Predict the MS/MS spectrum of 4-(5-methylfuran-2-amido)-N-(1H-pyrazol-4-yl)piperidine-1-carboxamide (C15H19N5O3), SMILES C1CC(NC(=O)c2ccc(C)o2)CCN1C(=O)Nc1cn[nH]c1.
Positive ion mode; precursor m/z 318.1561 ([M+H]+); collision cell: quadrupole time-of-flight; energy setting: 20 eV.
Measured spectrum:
109.0290 94 C6H5O2+
126.0557 82 C6H8NO2+
192.1022 23 C11H14NO2+
235.1087 999 C12H15N2O3+
